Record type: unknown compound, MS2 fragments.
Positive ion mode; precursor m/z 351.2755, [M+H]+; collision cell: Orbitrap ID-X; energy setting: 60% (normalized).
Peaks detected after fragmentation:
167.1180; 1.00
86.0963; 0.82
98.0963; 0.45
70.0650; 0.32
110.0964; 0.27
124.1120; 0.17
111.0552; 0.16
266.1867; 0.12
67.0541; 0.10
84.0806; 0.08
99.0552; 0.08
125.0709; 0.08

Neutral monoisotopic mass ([M+H]+): 351.2755 - 1.0073 = 350.2682 Da
Q: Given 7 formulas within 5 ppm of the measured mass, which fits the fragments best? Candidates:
C19H34N4O2 +0.1 ppm, 100%
C12H34N10S -1.8 ppm, 64%
C12H31FN10O +4.5 ppm, 63%
Discriminating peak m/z 167.1180: C19H34N4O2 explains as C9H15N2O+; C12H34N10S has no candidate.
Top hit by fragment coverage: C19H34N4O2 [+0.1 ppm, RDBE 5]
The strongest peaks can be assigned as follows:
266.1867 C14H24N3O2+, loss of piperidine (C5H11N)
167.1180 C9H15N2O+, loss of C10H20N2O
124.1120 C8H14N+, loss of C11H21N3O2
111.0552 C5H7N2O+, loss of C14H28N2O
110.0964 C7H12N+, loss of C12H23N3O2
98.0963 C6H12N+, loss of C13H23N3O2
86.0963 C5H12N+, loss of C14H23N3O2
70.0650 C4H8N+, loss of C15H27N3O2; pyrrolinium (proline/pyrrolidine immonium)
67.0541 C5H7+, loss of C14H28N4O2
Interpreted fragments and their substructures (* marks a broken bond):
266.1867 *C(C)(C)CNC(=O)C(=O)N1CCC2CCC(C1)N2C
167.1180 *C(=O)N1CCC2CCC(C1)N2C
124.1120 *C(C)(C)N1CCCCC1
86.0963 *N1CCCCC1
Hence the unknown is CN1C2CCC1CN(C(=O)C(=O)NCC(C)(C)N1CCCCC1)CC2, corresponding to C19H34N4O2.
